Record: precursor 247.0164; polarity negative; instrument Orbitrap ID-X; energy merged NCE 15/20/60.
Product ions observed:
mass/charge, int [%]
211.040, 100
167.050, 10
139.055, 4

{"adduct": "[M+Cl]-", "formula": "C13H8O3", "smiles": "c12ccccc1c(=O)oc1cc(O)ccc12", "name": "urolithin B"}
